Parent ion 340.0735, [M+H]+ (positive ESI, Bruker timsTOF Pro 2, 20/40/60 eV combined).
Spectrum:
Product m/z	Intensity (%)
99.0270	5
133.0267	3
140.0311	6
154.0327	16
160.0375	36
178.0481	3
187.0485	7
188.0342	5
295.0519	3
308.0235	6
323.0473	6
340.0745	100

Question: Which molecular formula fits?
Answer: C15H12F3N3OS
Question: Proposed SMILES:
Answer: CCc1cc2c(=O)[nH]c(Cc3ccc(C(F)(F)F)cn3)nc2s1
